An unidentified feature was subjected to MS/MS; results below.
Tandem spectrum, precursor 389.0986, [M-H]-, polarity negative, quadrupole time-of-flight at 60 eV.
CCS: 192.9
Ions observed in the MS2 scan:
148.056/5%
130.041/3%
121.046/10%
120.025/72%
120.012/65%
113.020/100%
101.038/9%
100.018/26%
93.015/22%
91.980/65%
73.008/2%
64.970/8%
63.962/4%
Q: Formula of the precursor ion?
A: C16H19F2N2O5S-
Q: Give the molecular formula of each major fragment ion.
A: 148.056 C9H7FN-, 120.025 C7H3FN-, 120.012 C3H6NO2S-, 93.015 C6H2F-, 91.980 CH2NO2S-, 64.970 HO2S-, 63.962 O2S-
Q: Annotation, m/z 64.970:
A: HO2S-
Q: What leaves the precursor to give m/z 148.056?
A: C7H12FNO5S
Q: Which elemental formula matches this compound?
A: C16H20F2N2O5S
Q: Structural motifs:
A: carboxylic acid, amide, sulfonamide, benzene ring, aryl fluoride
Q: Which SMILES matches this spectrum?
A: O=C(O)CCN(Cc1cccc(F)c1F)C(=O)CCN1CCCS1(=O)=O
